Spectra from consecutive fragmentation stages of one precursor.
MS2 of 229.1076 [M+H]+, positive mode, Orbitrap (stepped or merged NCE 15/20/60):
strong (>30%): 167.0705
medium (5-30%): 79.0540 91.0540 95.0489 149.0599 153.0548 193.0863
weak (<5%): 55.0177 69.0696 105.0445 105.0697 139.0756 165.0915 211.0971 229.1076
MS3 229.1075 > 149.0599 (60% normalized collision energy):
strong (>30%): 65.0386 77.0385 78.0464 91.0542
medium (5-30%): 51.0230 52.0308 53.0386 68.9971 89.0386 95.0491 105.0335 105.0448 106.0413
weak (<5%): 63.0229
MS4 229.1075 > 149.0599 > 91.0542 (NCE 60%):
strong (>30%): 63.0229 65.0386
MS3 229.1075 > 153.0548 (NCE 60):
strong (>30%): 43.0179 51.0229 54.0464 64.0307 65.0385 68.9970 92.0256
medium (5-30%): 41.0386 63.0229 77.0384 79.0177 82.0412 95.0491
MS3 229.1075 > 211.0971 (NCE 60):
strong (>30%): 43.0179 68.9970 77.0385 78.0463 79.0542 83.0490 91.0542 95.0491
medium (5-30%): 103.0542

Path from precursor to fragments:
C11H17O5+ -(C2H8O3)-> C9H9O2+ -(C2H2O2)-> C7H7+
C11H17O5+ -(C3H8O2)-> C8H9O3+
C11H17O5+ -(H2O)-> C11H15O4+
{"formula": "C11H16O5", "class": "Organoheterocyclic compounds > Pyrans > Pyranones and derivatives", "smiles": "O(C)c1cc(=O)oc(C(C)C(C)O)c1CO", "name": "(7S,8R)-(-)-Chlamydospordiol", "reported_from": "Gibberella tricincta"}
